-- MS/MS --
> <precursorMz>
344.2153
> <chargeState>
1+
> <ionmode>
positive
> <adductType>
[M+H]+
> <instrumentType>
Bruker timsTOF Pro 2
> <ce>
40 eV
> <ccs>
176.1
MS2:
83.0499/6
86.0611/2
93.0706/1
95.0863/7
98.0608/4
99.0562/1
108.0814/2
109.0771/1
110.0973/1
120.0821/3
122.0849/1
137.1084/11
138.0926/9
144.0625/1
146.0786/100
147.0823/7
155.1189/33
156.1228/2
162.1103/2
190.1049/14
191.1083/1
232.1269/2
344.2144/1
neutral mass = 343.2071
formula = C17H27F2N3O2
smiles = C1CN(CC(F)F)CCC1Cc1nc(C2CCOC(C)(C)C2)no1
